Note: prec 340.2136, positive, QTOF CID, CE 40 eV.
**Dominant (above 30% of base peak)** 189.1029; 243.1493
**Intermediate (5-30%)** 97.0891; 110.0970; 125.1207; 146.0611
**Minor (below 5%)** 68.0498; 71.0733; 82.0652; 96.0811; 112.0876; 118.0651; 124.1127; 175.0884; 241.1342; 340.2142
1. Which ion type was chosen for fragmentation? [M+H]+
2. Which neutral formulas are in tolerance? C19H25N5O (+1.2 ppm), C18H29NO5 (+5.2 ppm), C14H31FN3O3P (-7.0 ppm), C17H35Cl2NO (-9.6 ppm); 23 CHNOPSFCl formulas within 10 ppm
3. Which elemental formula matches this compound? C19H25N5O
4. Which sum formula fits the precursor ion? C19H26N5O+
5. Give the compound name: 4-(2-{3-[(3,5-dimethyl-1H-1,2,4-triazol-1-yl)methyl]piperidin-1-yl}ethoxy)benzonitrile
6. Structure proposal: Cc1nc(C)n(CC2CCCN(CCOc3ccc(C#N)cc3)C2)n1
